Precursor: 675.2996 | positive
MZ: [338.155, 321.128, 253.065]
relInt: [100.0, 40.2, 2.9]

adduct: [2M+H]+
formula: C16H23N3O3S
rdbe: 7
smiles: CC(=O)N1CCc2ccc(S(=O)(=O)N3CCCCC3CN)cc21
instrument: Bruker timsTOF Pro 2
collision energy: 40 eV
ccs: 252.8
